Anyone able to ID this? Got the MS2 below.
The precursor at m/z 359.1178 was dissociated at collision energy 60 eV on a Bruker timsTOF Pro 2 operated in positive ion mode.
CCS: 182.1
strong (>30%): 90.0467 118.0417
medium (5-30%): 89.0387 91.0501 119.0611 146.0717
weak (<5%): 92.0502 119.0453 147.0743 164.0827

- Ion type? [M+H]+
- What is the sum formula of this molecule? C17H18N4O3S
- Structure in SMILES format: Cc1[nH]c2ncnc(NC(=O)c3cccc(CS(C)(=O)=O)c3)c2c1C
